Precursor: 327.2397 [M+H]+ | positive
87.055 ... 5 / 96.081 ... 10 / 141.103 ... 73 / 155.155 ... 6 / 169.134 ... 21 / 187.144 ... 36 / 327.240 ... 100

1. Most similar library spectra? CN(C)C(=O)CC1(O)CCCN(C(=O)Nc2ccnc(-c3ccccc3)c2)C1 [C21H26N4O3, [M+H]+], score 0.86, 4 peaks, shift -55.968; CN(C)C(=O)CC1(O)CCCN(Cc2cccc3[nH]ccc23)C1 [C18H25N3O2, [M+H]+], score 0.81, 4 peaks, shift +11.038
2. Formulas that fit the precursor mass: C9H30N10OS (-0.2 ppm), C16H30N4O3 (+1.9 ppm), C14H32F2N4S (+2.6 ppm), C10H31N8O2P (+5.1 ppm), C11H28F2N8O (-9.2 ppm); 12 CHNOPSFCl formulas within 10 ppm
3. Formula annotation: C16H30N4O3
4. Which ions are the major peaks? 187.144 C9H19N2O2+; 169.134 C9H17N2O+; 141.103 C7H13N2O+; 96.081 C6H10N+; 87.055 C3H7N2O+
5. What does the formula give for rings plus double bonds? 4
6. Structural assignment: CC1CCCCN1CCNC(=O)N1CCC(OCC(N)=O)CC1
7. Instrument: Bruker timsTOF Pro 2
8. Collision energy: 20 eV
9. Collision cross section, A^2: 183.7
